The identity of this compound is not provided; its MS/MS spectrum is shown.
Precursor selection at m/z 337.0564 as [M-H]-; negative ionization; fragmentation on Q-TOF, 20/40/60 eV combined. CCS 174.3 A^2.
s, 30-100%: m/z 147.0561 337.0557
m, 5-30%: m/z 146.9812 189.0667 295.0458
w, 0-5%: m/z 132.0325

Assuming [M-H]-, subtracting the adduct gives 337.0564 + 1.0073 = 338.0637 Da for the neutral.
Accurate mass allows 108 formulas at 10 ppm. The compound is C16H13ClF2N2O2 (+0.9 ppm, 10 rings plus double bonds).
Diagnostic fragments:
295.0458 C14H10ClF2N2O-, loss of ketene (C2H2O)
189.0667 C10H9N2O2-, loss of C6H3ClF2
147.0561 C8H7N2O-, loss of C8H5ClF2O
146.9812 C6H2ClF2-, loss of C10H10N2O2
Fragmentation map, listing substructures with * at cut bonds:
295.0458 *Nc1ccc(C)cc1NC(=O)c1cc(F)c(F)cc1Cl
189.0667 *C(=O)Nc1cc(C)ccc1NC(C)=O
146.9812 *c1cc(F)c(F)cc1Cl
What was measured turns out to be CC(=O)Nc1ccc(C)cc1NC(=O)c1cc(F)c(F)cc1Cl, i.e. C16H13ClF2N2O2.
